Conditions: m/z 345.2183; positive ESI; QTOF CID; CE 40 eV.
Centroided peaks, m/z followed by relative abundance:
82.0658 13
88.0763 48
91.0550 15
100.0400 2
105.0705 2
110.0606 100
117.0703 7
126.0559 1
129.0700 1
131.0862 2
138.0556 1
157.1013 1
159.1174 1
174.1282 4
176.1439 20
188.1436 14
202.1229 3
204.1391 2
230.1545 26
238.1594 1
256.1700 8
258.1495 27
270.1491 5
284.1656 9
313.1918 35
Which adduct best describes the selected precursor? [M+H]+. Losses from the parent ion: CH4O (methanol) to 313.1918. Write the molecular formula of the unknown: C20H28N2O3. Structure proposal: COCCN1CC(C(=O)N2CCC(Cc3ccccc3)CC2)CC1=O.
